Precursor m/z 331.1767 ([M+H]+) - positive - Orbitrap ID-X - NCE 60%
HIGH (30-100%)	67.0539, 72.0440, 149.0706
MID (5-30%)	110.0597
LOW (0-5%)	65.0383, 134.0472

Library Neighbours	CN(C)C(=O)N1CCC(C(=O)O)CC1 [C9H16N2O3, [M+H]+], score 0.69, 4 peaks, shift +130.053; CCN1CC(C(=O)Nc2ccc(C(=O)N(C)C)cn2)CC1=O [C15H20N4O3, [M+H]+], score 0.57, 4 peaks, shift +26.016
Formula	C17H22N4O3
Fragments	149.0706 C8H9N2O+; 72.0440 C3H6NO+; 67.0539 C5H7+
Groups	amide, urea, benzene ring, piperidine
Smiles	CN(C)C(=O)N1CCC(C(=O)N(C)c2nc3ccccc3o2)CC1
